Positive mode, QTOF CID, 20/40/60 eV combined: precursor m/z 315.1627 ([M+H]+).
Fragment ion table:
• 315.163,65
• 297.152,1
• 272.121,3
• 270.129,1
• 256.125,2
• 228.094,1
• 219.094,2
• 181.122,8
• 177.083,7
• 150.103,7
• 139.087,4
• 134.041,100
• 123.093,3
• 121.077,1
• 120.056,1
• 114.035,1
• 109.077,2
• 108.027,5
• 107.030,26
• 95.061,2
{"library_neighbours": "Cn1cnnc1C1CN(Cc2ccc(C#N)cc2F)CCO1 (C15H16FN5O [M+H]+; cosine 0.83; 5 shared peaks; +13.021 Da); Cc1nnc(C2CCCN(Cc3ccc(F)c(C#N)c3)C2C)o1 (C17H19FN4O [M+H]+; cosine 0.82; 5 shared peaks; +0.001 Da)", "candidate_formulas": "C13H27FO5S (-2.9 ppm), C17H19FN4O (+3.6 ppm), C11H21F3N4O3 (-3.7 ppm); 34 CHNOPSFCl formulas within 10 ppm", "formula": "C17H19FN4O", "precursor_ion": "C17H20FN4O+", "rdbe": "10", "name": "5-{[2-(1-ethyl-1H-pyrazol-4-yl)morpholin-4-yl]methyl}-2-fluorobenzonitrile", "smiles": "CCn1cc(C2CN(Cc3ccc(F)c(C#N)c3)CCO2)cn1"}
